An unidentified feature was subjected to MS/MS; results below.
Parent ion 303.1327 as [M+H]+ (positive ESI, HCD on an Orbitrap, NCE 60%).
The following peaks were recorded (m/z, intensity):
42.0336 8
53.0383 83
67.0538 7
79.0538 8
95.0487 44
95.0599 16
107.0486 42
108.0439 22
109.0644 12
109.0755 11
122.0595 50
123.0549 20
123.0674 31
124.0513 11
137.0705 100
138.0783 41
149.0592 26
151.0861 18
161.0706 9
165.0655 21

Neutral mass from [M+H]+: 303.1327 - 1.0073 = 302.1254 Da.
Accurate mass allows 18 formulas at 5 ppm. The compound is C16H18N2O4 (-4.1 ppm, 9 rings plus double bonds).
Here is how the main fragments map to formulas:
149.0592 C9H9O2+, loss of C7H10N2O2
138.0783 C7H10N2O+, loss of C9H9O3
137.0705 C7H9N2O+, loss of C9H10O3
123.0674 C7H9NO+, loss of C9H10NO3
122.0595 C7H8NO+, loss of C9H11NO3
108.0439 C6H6NO+, loss of C10H13NO3
107.0486 C7H7O+, loss of C9H12N2O3
95.0487 C6H7O+, loss of C10H12N2O3
53.0383 C4H5+, loss of C12H14N2O4
Fragment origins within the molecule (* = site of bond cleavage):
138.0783 *NN=C(C)c1ccc(C)o1
137.0705 *NN=C(C)c1ccc(C)o1
123.0674 *N=C(C)c1ccc(C)o1
122.0595 *N=C(C)c1ccc(C)o1
Compound: COc1ccc(OCC(=O)NN=C(C)c2ccc(C)o2)cc1; Formula: C16H18N2O4
